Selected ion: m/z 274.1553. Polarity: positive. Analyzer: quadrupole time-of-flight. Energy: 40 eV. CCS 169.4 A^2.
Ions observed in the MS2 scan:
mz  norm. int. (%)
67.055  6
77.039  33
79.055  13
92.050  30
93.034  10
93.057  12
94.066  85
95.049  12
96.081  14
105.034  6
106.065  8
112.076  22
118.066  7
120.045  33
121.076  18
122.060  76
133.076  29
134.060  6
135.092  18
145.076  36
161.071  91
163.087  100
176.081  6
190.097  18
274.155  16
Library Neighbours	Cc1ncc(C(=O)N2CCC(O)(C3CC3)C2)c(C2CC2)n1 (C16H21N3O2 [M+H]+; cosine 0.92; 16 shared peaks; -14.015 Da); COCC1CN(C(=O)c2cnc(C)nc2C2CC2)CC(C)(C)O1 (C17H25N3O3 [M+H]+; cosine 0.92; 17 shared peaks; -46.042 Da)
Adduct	[M+H]+
Formula	C15H19N3O2
Smiles	Cc1ncc(C(=O)N2CC(O)C3(CC3)C2)c(C2CC2)n1
